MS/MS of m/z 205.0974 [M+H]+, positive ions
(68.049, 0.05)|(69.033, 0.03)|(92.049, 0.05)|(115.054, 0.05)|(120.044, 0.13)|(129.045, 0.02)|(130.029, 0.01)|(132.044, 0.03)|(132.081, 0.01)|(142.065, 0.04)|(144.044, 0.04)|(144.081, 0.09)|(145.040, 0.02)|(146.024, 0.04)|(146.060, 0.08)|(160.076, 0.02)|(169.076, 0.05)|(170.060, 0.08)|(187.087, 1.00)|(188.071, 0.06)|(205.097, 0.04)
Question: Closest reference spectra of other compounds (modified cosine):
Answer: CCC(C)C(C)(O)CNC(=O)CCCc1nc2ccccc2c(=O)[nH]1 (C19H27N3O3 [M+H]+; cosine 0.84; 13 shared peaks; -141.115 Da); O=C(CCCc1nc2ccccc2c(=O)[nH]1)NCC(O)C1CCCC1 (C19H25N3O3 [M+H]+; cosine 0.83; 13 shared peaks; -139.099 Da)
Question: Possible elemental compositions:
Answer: C11H12N2O2 (+1.2 ppm), C8H13FN2O3 (-4.4 ppm)
Question: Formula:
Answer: C11H12N2O2
Question: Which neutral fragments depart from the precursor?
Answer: H3N (ammonia) to 188.071, H2O (water) to 187.087, H4O2 (two waters) to 169.076
Question: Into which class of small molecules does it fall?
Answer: Diazanaphthalenes
Question: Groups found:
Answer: alcohol; benzene ring; pyrimidine
Question: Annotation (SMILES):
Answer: OCCCc1nc(O)c2ccccc2n1
Question: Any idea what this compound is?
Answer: Pegamine
Question: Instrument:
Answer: Orbitrap ID-X
Question: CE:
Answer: NCE 45%
